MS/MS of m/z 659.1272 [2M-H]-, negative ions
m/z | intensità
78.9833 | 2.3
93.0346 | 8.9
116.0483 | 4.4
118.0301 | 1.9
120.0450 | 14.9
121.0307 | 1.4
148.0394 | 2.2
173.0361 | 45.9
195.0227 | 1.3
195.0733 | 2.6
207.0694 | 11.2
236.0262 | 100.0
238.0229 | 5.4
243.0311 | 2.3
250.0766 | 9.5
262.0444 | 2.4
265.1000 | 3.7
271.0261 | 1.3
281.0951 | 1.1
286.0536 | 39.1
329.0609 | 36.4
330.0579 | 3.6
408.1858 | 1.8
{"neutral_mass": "330.0674", "formula": "C16H14N2O4S", "fragments": "173.0361 C9H5N2O2-, 93.0346 C6H5O-", "smiles": "c1(-c2ccc(S(C)(=O)=O)cc2)noc(Cc2ccc(O)cc2)n1", "instrument": "Bruker timsTOF Pro 2", "collision_energy": "60 eV", "ccs": "255.8"}
